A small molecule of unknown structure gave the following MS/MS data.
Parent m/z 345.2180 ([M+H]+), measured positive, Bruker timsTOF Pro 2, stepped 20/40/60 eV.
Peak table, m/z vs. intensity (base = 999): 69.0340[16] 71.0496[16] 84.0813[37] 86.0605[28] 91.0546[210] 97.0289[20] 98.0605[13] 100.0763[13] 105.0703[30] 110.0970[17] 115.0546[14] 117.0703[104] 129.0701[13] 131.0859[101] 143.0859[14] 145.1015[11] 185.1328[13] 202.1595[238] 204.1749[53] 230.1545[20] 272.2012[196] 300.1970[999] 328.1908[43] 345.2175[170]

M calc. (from [M+H]+): 345.2180 - 1.0073 = 344.2107 Da
Mass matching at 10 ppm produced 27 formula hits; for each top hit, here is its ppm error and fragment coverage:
C20H28N2O3 +2.1 ppm, 100%
C10H26F2N8O3 +3.3 ppm, 76%
C15H29ClN6O +4.6 ppm, 75%
C14H29N6O2P +5.1 ppm, 98%
Tied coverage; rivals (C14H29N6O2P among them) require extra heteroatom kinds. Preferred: C20H28N2O3, +2.1 ppm, RDBE 8.
Product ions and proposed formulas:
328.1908 C20H26NO3+, loss of ammonia (H3N)
300.1970 C19H26NO2+, loss of formamide (or NH3 + CO) (CH3NO)
272.2012 C18H26NO+, loss of C2H3NO2
204.1749 C14H22N+, loss of C6H7NO3
202.1595 C14H20N+, loss of C6H9NO3
131.0859 C10H11+, loss of C10H18N2O3
117.0703 C9H9+, loss of C11H20N2O3
91.0546 C7H7+, loss of C13H22N2O3; benzyl/tropylium
84.0813 C5H10N+, loss of C15H19NO3; tetrahydropyridinium (piperidine type)
Substructures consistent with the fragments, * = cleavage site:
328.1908 *C(=O)C1CCC(C(=O)N2CCCCC2CCCc2ccccc2)O1
300.1970 *C1CCC(C(=O)N2CCCCC2CCCc2ccccc2)O1
272.2012 *CCC(*)C(=O)N1CCCCC1CCCc1ccccc1
204.1749 *N1CCCCC1CCCc1ccccc1
The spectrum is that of 5-[2-(3-phenylpropyl)piperidine-1-carbonyl]oxolane-2-carboxamide, C20H28N2O3, SMILES NC(=O)C1CCC(C(=O)N2CCCCC2CCCc2ccccc2)O1.
